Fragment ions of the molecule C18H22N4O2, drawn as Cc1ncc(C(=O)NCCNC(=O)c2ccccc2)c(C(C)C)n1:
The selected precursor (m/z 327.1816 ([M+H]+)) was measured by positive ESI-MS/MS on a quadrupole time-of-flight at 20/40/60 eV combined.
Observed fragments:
(67.055 2)
(77.039 17) <C6H5+>
(93.051 2)
(94.065 10) <C6H8N+>
(105.034 30) <C7H5O+>
(118.065 5) <C8H8N+>
(122.060 2) <C7H8NO+>
(133.077 2) <C8H9N2+>
(135.092 9) <C8H11N2+>
(145.076 14) <C9H9N2+>
(147.092 4) <C9H11N2+>
(148.076 10) <C9H10NO+>
(163.087 100) <C9H11N2O+>
(165.103 5) <C9H13N2O+>
(206.129 4) <C11H16N3O+>
(327.182 40) <C18H23N4O2+>
Ion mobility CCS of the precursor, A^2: 184.4
